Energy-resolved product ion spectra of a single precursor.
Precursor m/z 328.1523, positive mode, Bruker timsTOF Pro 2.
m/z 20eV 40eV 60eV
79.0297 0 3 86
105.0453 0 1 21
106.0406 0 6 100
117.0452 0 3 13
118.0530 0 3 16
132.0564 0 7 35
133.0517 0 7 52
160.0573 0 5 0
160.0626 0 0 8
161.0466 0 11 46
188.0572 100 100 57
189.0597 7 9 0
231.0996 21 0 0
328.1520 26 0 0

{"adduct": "[M+H]+", "formula": "C15H17N7O2", "smiles": "Cc1noc(C)c1CN(C)C(=O)Nc1cnn(-c2ncccn2)c1", "name": "3-[(3,5-dimethyl-1,2-oxazol-4-yl)methyl]-3-methyl-1-[1-(pyrimidin-2-yl)-1H-pyrazol-4-yl]urea"}
